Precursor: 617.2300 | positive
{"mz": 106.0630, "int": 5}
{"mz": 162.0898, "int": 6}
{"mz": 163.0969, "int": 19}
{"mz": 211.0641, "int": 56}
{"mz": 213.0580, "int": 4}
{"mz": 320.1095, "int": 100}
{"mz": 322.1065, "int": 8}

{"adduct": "[2M+Na]+", "neutral_mass": "297.1199", "formula": "C15H20FNO2S", "smiles": "c1cccc(F)c1CS(=O)C(C)C(=O)NC1CCCC1", "instrument": "Bruker timsTOF Pro 2", "collision_energy": "stepped 20/40/60 eV", "ccs": "250.3"}
